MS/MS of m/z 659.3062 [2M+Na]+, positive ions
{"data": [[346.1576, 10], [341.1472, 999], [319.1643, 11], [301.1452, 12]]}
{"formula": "C17H22N2O4", "precursor_ion": "C34H44N4NaO8+", "fragments": "341.1472 C17H22N2NaO4+", "instrument": "Bruker timsTOF Pro 2", "collision_energy": "20 eV", "ccs": "257.6"}
